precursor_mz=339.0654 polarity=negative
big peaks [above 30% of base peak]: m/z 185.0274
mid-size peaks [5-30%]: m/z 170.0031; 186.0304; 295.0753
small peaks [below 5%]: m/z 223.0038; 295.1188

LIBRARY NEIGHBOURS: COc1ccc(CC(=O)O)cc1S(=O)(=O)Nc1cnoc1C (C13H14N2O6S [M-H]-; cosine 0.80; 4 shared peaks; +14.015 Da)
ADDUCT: [M-H]-
FORMULA: C14H16N2O6S
FRAGMENTS: 295.0753 C13H15N2O4S-; 185.0274 C8H9O3S-; 170.0031 C7H6O3S-
RDBE: 8
SMILES: CCc1oncc1NS(=O)(=O)c1ccc(OC)c(CC(=O)O)c1
INSTRUMENT: Bruker timsTOF Pro 2
COLLISION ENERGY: 20 eV
CCS: 186.8
